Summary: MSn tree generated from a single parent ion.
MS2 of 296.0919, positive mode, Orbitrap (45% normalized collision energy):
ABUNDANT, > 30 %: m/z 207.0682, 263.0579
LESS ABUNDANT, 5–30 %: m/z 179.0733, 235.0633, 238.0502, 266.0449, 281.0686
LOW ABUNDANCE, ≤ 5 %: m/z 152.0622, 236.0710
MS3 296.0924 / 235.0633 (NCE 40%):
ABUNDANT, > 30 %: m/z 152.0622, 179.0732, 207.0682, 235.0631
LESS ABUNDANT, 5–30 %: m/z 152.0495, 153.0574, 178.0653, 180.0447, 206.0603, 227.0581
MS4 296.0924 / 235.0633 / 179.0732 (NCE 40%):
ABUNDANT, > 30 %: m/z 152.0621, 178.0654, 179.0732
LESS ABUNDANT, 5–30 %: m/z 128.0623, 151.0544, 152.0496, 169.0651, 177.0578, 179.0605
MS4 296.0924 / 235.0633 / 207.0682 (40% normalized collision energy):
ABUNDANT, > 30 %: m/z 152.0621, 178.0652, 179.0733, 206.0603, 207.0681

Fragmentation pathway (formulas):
C17H14NO4+, minus C2H5O2 gives C15H9NO2+, minus C2O2 gives C13H9N+
C17H14NO4+, minus C2H5O2 gives C15H9NO2+, minus CO gives C14H9NO+
- What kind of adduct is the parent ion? [M+H]+
- What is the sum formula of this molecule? C17H13NO4
- Compound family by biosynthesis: Alkaloids; Tyrosine alkaloids; Aporphine alkaloids
- Resolved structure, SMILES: COc1c(OC)c(O)c2c3c(cc4ccccc42)NC(=O)c13
- Any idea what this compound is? Piperolactam D
- source_family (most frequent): Piperaceae
